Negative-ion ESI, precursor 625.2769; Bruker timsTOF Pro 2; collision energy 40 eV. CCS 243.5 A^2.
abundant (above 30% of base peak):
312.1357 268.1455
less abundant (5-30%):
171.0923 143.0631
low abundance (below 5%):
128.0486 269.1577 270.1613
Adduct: [2M-H]-
Neutral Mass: 313.1426
Formula: C17H19N3O3
Precursor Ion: C34H37N6O6-
Rdbe: 10
Smiles: CCn1ncc(C(=O)N2CC(C)(C(=O)O)C2)c1-c1ccccc1
